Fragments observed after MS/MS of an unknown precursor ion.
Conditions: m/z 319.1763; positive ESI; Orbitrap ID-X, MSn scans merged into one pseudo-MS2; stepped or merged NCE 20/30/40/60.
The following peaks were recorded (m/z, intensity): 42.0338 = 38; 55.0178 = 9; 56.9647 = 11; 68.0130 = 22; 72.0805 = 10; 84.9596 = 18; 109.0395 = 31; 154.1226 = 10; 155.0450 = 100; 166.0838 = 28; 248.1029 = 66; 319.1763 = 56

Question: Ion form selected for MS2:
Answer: [M+H]+
Question: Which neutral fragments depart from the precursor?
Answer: C4H9N (pyrrolidine) to 248.1029
Question: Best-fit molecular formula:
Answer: C16H22N4O3
Question: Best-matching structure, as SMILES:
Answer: C(=O)(C1CCCN(C(=O)c2cc(OC)ncn2)C1)N1CCCC1
